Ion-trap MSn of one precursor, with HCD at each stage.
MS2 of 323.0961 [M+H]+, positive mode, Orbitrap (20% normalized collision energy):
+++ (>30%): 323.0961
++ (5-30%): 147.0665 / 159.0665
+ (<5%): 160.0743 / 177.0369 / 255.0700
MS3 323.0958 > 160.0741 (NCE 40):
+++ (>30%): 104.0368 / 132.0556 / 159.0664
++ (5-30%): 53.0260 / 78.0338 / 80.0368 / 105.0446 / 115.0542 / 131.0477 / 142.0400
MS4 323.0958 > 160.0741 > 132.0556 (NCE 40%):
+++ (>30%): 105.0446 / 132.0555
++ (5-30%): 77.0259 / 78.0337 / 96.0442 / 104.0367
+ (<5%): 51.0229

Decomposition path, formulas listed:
C17H15N4OS+ -(C9H7OS)-> C8H8N4+ -(CH2N)-> C7H6N3+
formula: C17H14N4OS
smiles: c1coc(C(CNc2ncnc3ncccc23)c2ccsc2)c1
